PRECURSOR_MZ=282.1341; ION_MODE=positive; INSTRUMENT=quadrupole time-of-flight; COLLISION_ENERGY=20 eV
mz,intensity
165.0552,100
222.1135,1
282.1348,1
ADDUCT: [M+H]+
FORMULA: C14H19NO5
FRAGMENTS: 165.0552 C9H9O3+
RDBE: 6
GROUPS: ester, amide, methoxy, benzene ring
SMILES: COC(=O)C(C)(C)NC(=O)c1cc(OC)ccc1OC
